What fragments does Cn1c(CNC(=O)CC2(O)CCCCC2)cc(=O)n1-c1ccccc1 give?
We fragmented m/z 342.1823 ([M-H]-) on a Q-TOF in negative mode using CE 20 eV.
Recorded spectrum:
strong (>30%): 125.072 244.110
medium (5-30%): 151.051 185.072 202.099 229.086 342.184
weak (<5%): 109.042
Ion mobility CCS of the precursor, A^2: 187.9
